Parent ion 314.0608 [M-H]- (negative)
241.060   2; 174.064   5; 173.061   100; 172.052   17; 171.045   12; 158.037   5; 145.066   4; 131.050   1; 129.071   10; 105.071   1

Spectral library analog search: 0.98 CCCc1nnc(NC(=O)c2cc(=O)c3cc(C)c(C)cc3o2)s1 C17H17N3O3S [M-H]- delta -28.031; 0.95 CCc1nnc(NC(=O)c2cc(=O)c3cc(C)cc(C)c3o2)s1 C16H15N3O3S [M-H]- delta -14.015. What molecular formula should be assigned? C15H13N3O3S. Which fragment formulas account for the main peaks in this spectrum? 173.061 C11H9O2-, 171.045 C11H7O2-, 145.066 C10H9O-, 129.071 C10H9-. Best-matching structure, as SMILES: Cc1cc(C)c2c(=O)cc(C(=O)Nc3nnc(C)s3)oc2c1. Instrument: Bruker timsTOF Pro 2. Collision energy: 60 eV. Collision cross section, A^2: 178.8.
